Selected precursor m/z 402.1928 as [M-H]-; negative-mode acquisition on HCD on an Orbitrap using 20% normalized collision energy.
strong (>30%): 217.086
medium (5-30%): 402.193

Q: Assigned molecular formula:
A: C22H29NO6
Q: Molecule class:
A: Organic acids and derivatives / Carboxylic acids and derivatives
Q: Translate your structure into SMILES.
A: CCCc1cc(=O)oc2c(C)c(OC(C)C(=O)NC(C(=O)O)C(C)CC)ccc12
Q: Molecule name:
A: EiM07-16925
